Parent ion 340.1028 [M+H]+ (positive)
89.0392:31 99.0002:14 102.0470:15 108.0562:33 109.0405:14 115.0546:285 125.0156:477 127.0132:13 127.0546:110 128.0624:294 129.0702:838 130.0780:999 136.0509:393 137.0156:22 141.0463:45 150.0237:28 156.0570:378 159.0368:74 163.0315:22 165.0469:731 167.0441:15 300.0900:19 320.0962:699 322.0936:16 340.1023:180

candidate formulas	C11H13F4N5O3 (+0.2 ppm), C16H16ClF2N3O (+1.6 ppm), C15H21Cl2F2NO (-3.8 ppm), C17H19F2NS2 (+8.3 ppm); 73 CHNOPSFCl formulas within 10 ppm
formula	C16H16ClF2N3O
diagnostic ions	125.0156 = chlorobenzyl
smiles	Cn1cc(C(=O)NC2CC(c3ccccc3Cl)C2)c(C(F)F)n1
instrument	Bruker timsTOF Pro 2
collision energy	20/40/60 eV combined
ccs	253.2
